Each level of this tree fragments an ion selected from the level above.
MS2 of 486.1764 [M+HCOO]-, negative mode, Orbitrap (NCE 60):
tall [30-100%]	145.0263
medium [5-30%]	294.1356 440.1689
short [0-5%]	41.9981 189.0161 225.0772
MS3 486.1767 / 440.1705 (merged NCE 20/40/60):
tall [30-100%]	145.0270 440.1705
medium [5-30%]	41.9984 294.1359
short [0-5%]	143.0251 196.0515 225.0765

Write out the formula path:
C24H23F3N5O3-, minus CH2O2 gives C23H21F3N5O-
- Give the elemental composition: C23H22F3N5O
- 2D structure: c1(-c2ccc(N3CCN(C)CC3)nn2)cccc(NC(=O)c2ccc(C(F)(F)F)cc2)c1
